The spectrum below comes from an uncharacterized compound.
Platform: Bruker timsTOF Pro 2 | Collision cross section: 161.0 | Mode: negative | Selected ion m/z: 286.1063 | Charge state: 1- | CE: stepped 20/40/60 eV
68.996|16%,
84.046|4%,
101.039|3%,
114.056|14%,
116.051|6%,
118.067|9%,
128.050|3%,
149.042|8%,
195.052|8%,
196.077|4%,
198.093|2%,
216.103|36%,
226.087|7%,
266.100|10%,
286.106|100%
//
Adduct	[M-H]-
Formula	C14H16F3NO2
Smiles	O=C(NC(Cc1ccccc1)C(F)(F)F)C1CCOC1
